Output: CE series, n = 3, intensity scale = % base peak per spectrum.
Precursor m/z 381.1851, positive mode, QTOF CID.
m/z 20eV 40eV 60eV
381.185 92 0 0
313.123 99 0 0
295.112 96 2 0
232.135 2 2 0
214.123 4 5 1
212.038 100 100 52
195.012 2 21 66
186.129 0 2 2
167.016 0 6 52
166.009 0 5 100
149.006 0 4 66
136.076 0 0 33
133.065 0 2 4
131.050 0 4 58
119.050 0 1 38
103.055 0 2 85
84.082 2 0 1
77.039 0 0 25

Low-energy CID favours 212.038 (C9H10NO3S+), whereas high-energy CID favours 166.009 (C8H6O2S+).
Q: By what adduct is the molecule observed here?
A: [M+H]+
Q: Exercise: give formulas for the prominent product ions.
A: 313.123 C14H21N2O4S+, 295.112 C14H19N2O3S+, 212.038 C9H10NO3S+, 195.012 C9H7O3S+, 167.016 C8H7O2S+, 166.009 C8H6O2S+, 149.006 C8H5OS+, 136.076 C8H10NO+
Q: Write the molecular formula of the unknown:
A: C19H28N2O4S
Q: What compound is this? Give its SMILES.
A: Cc1cc(C(=O)N2CCC(OC3CCCC3)CC2)cc(S(N)(=O)=O)c1C
